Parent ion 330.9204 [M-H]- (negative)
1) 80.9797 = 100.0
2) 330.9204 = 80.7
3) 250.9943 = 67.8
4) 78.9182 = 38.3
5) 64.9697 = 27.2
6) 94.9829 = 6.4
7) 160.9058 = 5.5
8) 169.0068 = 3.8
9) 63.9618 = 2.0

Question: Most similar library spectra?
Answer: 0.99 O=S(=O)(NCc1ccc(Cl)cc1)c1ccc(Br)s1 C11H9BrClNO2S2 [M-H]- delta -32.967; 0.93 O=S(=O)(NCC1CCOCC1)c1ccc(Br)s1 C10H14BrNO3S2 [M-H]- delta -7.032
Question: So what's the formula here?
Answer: C10H9BrN2O2S2
Question: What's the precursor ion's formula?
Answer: C10H8BrN2O2S2-
Question: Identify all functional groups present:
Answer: sulfonamide; pyridine; thiophene; aryl bromide
Question: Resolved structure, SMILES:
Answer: O=S(=O)(NCc1cccnc1)c1ccc(Br)s1
Question: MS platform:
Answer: Orbitrap ID-X
Question: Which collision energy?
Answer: NCE 20/30/60 merged
